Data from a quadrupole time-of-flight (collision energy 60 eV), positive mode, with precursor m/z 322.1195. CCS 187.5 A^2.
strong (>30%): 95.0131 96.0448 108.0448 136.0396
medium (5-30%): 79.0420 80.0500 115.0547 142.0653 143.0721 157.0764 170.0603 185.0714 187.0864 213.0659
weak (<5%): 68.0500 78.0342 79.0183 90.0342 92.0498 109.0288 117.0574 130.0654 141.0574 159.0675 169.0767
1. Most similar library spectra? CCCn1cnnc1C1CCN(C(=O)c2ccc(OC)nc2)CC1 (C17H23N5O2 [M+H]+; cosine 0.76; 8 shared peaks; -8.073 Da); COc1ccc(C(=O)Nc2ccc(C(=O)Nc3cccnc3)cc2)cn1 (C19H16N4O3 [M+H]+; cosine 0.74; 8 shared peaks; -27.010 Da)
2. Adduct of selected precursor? [M+H]+
3. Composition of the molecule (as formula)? C18H15N3O3
4. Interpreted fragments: 136.0396 C7H6NO2+, 108.0448 C6H6NO+, 96.0448 C5H6NO+
5. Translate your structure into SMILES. Cn1cc(C(=O)Nc2cccc(Oc3ccncc3)c2)ccc1=O
